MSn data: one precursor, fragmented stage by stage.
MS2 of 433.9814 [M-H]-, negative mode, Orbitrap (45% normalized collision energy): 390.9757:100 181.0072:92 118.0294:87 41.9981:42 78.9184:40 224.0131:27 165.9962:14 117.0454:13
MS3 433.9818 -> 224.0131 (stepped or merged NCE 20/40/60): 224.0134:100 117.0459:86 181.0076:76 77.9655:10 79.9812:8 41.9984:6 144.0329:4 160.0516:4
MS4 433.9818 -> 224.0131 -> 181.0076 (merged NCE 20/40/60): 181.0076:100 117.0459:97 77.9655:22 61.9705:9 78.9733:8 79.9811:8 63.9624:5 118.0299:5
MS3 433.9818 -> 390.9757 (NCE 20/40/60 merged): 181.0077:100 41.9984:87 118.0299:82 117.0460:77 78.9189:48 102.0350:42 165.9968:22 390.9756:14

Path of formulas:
C17H13BrN3O4S- -(C9H7BrO)-> C8H6N3O3S- -(CHNO)-> C7H5N2O2S-
C17H13BrN3O4S- -(CHNO)-> C16H12BrN2O3S-
{"formula": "C17H14BrN3O4S", "smiles": "Cc1cc(Br)ccc1CC(=O)NS(=O)(=O)c1cccc(-c2nnco2)c1"}
